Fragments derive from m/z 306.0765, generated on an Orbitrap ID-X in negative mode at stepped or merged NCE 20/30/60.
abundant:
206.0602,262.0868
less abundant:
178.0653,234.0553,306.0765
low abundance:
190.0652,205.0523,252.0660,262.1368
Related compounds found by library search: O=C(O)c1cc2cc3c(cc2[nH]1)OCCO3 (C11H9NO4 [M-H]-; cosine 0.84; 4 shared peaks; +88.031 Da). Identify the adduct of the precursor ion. [M-H]-. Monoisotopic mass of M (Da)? 307.0845. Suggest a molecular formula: C18H13NO4. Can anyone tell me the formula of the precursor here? C18H12NO4-. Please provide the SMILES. c1cc2c(cc1-c1cc(C(=O)O)c3ccccc3n1)OCCO2.
